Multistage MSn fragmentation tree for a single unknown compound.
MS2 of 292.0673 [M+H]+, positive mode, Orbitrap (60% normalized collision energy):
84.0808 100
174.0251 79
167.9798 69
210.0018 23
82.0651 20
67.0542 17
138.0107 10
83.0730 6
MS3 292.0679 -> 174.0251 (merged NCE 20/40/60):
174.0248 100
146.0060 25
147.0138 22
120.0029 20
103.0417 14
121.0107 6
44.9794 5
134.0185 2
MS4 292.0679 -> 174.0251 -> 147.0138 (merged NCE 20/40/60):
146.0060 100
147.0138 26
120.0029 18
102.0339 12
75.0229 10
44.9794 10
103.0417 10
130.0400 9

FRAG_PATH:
C14H15ClN3S+ -(C5H9ClN)-> C9H6N2S+ -(CHN)-> C8H5NS+
- What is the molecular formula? C14H14ClN3S
- So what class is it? Thiazoles
- Proposed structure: Clc1ccc(-c2csc(NN=C3CCCC3)n2)cc1
- State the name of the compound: CPTH2
